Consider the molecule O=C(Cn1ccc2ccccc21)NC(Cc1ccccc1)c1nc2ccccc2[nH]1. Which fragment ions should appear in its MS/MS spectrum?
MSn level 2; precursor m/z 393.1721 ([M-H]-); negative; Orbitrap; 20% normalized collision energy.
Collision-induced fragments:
[173.0706 0.083] C10H9N2O- | [219.0910 0.256] C15H11N2- | [236.1174 1.000] C15H14N3- | [393.1698 0.560] C25H21N4O-.
